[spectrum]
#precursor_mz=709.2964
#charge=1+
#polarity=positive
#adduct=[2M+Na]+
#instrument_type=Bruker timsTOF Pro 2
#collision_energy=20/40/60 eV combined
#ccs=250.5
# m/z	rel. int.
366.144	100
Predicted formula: C18H21N3O4.
